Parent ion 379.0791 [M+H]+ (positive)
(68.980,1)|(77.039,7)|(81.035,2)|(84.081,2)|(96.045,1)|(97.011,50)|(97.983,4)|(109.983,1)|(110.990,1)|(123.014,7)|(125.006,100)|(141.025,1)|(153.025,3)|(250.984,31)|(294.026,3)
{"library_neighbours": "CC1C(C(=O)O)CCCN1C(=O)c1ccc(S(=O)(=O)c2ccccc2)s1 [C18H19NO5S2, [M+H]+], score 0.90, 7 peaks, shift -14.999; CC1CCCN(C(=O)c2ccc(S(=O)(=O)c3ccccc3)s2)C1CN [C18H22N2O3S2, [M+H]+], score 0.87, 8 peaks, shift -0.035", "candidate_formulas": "C17H18N2O4S2 (+2.7 ppm), C16H21Cl2FN2OS (-4.6 ppm), C12H25Cl2N2O3PS (+4.7 ppm), C13H22F3O3PS2 (+4.8 ppm), C16H17ClF2O6 (+9.7 ppm); 175 CHNOPSFCl formulas within 10 ppm", "formula": "C17H18N2O4S2", "name": "4-[5-(benzenesulfonyl)thiophene-2-carbonyl]-3,3-dimethylpiperazin-2-one", "smiles": "CC1(C)C(=O)NCCN1C(=O)c1ccc(S(=O)(=O)c2ccccc2)s1", "instrument": "Bruker timsTOF Pro 2", "collision_energy": "60 eV", "ccs": "190.9"}
